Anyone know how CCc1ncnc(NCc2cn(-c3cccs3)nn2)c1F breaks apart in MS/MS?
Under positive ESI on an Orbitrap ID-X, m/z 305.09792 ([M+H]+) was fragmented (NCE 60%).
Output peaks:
high (>30%): 109.01025	127.05360	136.02119	142.07710 | mid (5-30%): 65.03823	92.04905	110.00549	110.05960	141.08195	154.07709 | low (<5%): 68.97900	70.99461
